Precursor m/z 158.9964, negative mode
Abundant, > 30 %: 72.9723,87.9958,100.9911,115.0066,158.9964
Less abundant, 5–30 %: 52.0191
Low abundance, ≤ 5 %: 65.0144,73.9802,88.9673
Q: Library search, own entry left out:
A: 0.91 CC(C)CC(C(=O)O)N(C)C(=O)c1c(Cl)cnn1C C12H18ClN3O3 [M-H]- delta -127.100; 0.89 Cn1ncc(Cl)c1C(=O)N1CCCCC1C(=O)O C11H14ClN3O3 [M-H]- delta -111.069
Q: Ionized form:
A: [M-H]-
Q: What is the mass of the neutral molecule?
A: 160.0040
Q: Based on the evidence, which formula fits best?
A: C5H5ClN2O2
Q: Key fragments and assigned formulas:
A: 115.0066 C4H4ClN2-; 100.9911 C3H2ClN2-; 52.0191 C3H2N-
Q: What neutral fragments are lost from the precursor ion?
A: CO2 (carbon dioxide) to 115.0066
Q: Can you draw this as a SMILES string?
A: O=C(O)Cn1cc(Cl)cn1
Q: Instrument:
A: Orbitrap ID-X, MSn scans merged into one pseudo-MS2
Q: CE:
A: merged NCE 15/20/40/60
